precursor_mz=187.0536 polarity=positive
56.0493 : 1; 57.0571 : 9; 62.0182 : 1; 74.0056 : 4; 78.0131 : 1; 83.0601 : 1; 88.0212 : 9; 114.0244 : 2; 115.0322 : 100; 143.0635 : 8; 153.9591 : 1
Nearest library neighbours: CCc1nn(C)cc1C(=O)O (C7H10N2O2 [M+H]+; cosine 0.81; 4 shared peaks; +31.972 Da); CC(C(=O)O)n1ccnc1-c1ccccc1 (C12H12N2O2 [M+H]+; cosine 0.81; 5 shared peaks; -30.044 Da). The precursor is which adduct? [M+H]+. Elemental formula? C7H10N2O2S. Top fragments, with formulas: 143.0635 C6H11N2S+; 115.0322 C4H7N2S+. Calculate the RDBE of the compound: 4. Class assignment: Azoles / Imidazoles. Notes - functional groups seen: imidazole. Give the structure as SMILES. CCOC(=O)n1ccn(C)c1=S. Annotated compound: Carbimazole. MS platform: Orbitrap ID-X. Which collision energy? NCE 30%.
